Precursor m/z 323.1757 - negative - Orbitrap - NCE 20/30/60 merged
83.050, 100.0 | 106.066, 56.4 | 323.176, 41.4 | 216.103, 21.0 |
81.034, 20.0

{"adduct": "[M-H]-", "candidate_formulas": "C10H22F2N8O2 (-1.2 ppm), C20H24N2O2 (-2.5 ppm), C14H29ClN2O4 (+4.3 ppm); 13 CHNOPSFCl formulas within 5 ppm", "formula": "C20H24N2O2", "precursor_ion": "C20H23N2O2-", "fragments": "216.103 C13H14NO2-; 106.066 C7H8N-; 83.050 C5H7O-; 81.034 C5H5O-", "groups": "amide, benzene ring", "smiles": "Cc1cccc(NC(=O)CCCCC(=O)Nc2cccc(C)c2)c1"}
